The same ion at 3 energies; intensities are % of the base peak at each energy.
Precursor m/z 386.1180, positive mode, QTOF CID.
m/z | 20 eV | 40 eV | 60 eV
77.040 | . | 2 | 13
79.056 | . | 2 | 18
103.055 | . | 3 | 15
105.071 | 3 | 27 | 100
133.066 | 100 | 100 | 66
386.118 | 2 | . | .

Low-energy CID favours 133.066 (C9H9O+), whereas high-energy CID favours 105.071 (C8H9+).
Ionization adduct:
[M+H]+
Which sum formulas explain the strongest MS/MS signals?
133.066 C9H9O+, 105.071 C8H9+, 103.055 C8H7+, 79.056 C6H7+, 77.040 C6H5+
Suggest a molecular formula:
C19H19N3O4S
Give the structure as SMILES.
Cc1ccc(S(=O)(=O)n2nc(OC(=O)c3cccc(C)c3C)cc2N)cc1
